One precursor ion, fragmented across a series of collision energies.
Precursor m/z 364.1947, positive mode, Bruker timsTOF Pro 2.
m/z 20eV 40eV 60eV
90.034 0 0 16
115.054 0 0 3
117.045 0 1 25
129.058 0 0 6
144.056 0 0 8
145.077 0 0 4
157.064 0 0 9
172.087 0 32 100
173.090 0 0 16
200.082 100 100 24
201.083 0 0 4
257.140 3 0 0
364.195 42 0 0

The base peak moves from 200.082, C11H10N3O+, at the lowest energy to 172.087, C10H10N3+, at the highest.
ADDUCT: [M+H]+
FRAGMENTS: 200.082 C11H10N3O+; 172.087 C10H10N3+; 90.034 C6H4N+
FORMULA: C18H23F2N5O
NAME: 1-(2,2-difluoroethyl)-4-[4-(5-ethyl-1H-1,2,4-triazol-3-yl)benzoyl]-1,4-diazepane
SMILES: CCc1nc(-c2ccc(C(=O)N3CCCN(CC(F)F)CC3)cc2)n[nH]1
